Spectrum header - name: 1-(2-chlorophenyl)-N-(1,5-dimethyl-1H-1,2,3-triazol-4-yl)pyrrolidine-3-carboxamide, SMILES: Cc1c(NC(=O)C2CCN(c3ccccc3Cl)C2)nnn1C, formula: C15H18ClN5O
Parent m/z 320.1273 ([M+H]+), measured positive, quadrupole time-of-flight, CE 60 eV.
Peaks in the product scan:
# STRONG
111.0002 [C6H4Cl+] 138.0115 [C7H5ClN+] 140.0269 [C7H7ClN+]
# MEDIUM
113.0825 [C4H9N4+] 117.0581 [C8H7N+] 130.0661 [C9H8N+] 139.0622 [C5H7N4O+] 143.0735 [C10H9N+] 144.0819 [C10H10N+] 164.0270 [C9H7ClN+] 178.0427 [C10H9ClN+] 180.0589 [C10H11ClN+]
